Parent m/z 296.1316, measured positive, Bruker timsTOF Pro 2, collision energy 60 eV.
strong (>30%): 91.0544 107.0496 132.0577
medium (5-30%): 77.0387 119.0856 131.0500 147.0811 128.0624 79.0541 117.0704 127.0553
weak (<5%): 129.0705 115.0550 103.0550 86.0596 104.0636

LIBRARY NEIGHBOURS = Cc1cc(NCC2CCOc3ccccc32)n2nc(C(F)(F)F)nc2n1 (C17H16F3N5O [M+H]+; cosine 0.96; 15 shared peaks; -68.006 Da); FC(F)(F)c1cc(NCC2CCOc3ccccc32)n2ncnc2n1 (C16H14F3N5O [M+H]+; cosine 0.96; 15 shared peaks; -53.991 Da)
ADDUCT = [M+H]+
FORMULA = C15H21NO3S
SMILES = CC(CS(C)=O)C(=O)NC1CCCOc2ccccc21
